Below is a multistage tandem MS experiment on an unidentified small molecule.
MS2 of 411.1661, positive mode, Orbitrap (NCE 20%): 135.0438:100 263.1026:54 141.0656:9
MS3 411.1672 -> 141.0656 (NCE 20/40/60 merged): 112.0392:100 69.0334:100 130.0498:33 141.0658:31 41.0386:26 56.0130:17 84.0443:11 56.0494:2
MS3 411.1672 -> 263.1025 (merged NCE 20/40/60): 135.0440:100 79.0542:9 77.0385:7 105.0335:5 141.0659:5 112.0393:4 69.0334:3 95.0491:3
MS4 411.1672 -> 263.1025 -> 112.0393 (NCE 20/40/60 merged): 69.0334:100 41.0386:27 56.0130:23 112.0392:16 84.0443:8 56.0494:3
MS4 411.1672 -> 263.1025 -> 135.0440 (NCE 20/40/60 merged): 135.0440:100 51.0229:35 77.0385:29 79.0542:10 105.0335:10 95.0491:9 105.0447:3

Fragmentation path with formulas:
C21H23N4O5+ -(C15H14N2O3)-> C6H9N2O2+
C21H23N4O5+ -(C8H8N2O)-> C13H15N2O4+ -(C8H9NO2)-> C5H6NO2+
C21H23N4O5+ -(C8H8N2O)-> C13H15N2O4+ -(C5H8N2O2)-> C8H7O2+
Adduct: [M+H]+
Formula: C21H22N4O5
Class: Organic acids and derivatives > Carboxylic acids and derivatives > Amino acids, peptides, and analogues
Smiles: O=C(CCCNC(=O)N1CC(=O)Nc2ccccc21)NCc1ccc2c(c1)OCO2
